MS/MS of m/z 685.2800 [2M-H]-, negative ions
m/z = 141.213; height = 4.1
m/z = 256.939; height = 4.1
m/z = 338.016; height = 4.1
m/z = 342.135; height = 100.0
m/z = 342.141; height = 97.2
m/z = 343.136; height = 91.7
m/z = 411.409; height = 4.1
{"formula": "C19H21NO5", "instrument": "Bruker timsTOF Pro 2", "collision_energy": "20 eV", "ccs": "255.0"}
